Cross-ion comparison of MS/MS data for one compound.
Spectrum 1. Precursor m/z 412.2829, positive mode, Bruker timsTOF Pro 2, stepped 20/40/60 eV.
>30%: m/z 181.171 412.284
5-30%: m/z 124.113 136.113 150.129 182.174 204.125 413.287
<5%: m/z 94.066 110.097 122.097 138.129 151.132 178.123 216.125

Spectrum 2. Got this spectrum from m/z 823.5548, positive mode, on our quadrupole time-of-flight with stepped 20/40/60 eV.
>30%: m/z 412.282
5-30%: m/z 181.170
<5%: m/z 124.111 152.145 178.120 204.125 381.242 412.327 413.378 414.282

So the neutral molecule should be 411.2756 from 412.2829 as [M+H]+, 411.2738 from 823.5548 as [2M+H]+.
{"formula": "C22H33N7O", "fragments": "from the [M+H]+ precursor, 204.125 C10H14N5+, 181.171 C11H21N2+, 150.129 C10H16N+, 136.113 C9H14N+, 124.113 C8H14N+", "smiles": "Cc1cc(C)nc(-n2nc(C)cc2NC(=O)CN2CCCC3(CCN(C)CC3)C2)n1"}
